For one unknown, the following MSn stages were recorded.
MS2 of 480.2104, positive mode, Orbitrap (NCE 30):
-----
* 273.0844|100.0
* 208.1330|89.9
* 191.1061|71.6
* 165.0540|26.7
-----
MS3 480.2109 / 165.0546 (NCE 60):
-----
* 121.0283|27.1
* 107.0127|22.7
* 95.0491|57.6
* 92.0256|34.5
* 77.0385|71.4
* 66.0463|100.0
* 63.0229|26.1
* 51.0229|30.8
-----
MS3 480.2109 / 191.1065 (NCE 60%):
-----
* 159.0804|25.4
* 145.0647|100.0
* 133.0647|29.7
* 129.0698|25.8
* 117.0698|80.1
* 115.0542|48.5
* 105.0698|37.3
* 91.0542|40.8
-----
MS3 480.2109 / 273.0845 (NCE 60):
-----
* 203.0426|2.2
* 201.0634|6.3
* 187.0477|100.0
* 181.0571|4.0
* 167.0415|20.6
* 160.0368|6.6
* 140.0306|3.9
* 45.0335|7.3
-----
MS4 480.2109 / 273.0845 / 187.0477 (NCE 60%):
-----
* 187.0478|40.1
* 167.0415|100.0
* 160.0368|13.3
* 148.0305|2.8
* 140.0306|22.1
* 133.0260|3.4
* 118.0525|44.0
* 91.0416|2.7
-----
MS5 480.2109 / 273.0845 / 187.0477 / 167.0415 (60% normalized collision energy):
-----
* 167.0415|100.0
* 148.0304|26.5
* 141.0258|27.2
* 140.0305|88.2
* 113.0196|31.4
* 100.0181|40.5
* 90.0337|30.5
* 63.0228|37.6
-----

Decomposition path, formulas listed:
C24H29F3N3O4+, minus C12H14F3N3O2 gives C12H15O2+
C24H29F3N3O4+, minus C12H17NO2 gives C12H12F3N2O2+, minus C4H6O2 gives C8H6F3N2+, minus FH gives C8H5F2N2+
- Ion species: [M+H]+
- Proposed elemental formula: C24H28F3N3O4
- Give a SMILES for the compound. COc1ccc(C2CCCN2C(=O)Nc2cc(C(F)(F)F)ccc2N2CCOCC2)cc1OC
